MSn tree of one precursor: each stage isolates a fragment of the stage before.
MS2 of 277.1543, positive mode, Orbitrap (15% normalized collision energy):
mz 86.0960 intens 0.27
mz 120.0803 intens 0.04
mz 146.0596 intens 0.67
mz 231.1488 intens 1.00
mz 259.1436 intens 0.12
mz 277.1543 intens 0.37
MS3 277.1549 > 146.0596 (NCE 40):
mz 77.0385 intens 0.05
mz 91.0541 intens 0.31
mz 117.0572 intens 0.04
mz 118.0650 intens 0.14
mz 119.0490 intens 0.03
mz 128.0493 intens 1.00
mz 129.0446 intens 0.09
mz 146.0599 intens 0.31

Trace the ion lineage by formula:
C15H21N2O3+ -(C6H13NO2)-> C9H8NO+
- Ionization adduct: [M+H]+
- Based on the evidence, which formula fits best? C15H20N2O3
- Putative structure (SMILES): C(=O)(NC(CC(C)C)C(=O)O)N1CCc2ccccc21
- Exam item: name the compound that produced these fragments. (Indoline-1-carbonyl)-L-leucine
